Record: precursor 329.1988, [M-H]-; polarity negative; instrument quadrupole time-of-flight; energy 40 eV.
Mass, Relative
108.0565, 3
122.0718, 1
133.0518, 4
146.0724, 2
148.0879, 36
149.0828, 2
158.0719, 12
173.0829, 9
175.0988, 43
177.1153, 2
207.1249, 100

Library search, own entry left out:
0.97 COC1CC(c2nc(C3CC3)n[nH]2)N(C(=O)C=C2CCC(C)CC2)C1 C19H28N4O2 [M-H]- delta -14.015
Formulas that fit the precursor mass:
C18H26N4O2 (+1.5 ppm), C15H27FN4O3 (-1.9 ppm), C13H26F4N4O (+5.5 ppm), C15H30N4O2S (-8.7 ppm), C18H31FO2S (+9.7 ppm); 20 CHNOPSFCl formulas within 10 ppm
Deduce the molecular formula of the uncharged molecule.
C18H26N4O2
Identify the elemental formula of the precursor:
C18H25N4O2-
Fragmentation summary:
207.1249 C10H15N4O-; 175.0988 C9H11N4-; 173.0829 C9H9N4-; 158.0719 C9H8N3-; 148.0879 C8H10N3-
Predicted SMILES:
COC1CC(c2nc(C3CC3)n[nH]2)N(C(=O)C=C2CCCCC2)C1
